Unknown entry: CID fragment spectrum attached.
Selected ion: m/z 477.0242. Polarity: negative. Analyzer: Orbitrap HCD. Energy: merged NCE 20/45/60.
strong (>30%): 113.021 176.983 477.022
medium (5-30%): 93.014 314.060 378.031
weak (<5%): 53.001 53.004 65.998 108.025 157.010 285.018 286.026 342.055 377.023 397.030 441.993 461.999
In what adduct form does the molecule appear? [M-H]-. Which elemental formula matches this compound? C20H13ClF2N4O4S. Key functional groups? methoxy, sulfonamide, benzene ring, pyridine, pyrimidine, aryl fluoride, aryl chloride. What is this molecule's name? PI3K/mTOR Inhibitor-2. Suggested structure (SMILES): COc1ncc(-c2ccc3ncc(Cl)c(=O)n3c2)cc1NS(=O)(=O)c1ccc(F)cc1F.
